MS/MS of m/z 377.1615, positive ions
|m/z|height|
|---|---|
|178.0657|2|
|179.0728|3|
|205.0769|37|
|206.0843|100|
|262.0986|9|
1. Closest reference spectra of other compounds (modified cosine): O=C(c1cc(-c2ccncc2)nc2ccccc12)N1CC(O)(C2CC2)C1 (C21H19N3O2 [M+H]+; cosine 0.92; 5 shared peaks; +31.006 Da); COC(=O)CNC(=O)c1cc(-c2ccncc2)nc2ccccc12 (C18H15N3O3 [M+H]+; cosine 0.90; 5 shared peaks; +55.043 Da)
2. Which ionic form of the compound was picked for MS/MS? [M+H]+
3. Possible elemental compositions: C10H25FN6O6S (+0.5 ppm), C14H25F4N2O3P (+0.9 ppm), C21H20N4O3 (+1.8 ppm), C17H26ClFN2O4 (-6.1 ppm); 103 CHNOPSFCl formulas within 10 ppm
4. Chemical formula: C21H20N4O3
5. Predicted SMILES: COCC(=O)NC1CN(C(=O)c2cc(-c3ccncc3)nc3ccccc23)C1
6. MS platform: Bruker timsTOF Pro 2
7. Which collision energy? 60 eV
8. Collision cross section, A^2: 197.2
